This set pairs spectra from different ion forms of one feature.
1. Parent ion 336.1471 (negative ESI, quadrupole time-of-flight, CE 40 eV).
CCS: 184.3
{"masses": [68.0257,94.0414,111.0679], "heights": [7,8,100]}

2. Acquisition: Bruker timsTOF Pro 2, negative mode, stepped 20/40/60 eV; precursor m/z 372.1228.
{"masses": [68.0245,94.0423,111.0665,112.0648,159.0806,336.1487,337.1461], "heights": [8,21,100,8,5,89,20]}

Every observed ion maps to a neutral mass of 337.1544 from 336.1471 as [M-H]-, 337.1534 from 372.1228 as [M+Cl]-.
Formula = C18H19N5O2
Fragments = from the [M+Cl]- precursor, 336.1487 C18H18N5O2-; 112.0648 C3H6N5-; 111.0665 C4H7N4-; 68.0245 C2H2N3-
Smiles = CC(NC(=O)NCc1ccc(Oc2ccccc2)cc1)c1nc[nH]n1
Name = 1-[(4-phenoxyphenyl)methyl]-3-[1-(1H-1,2,4-triazol-3-yl)ethyl]urea
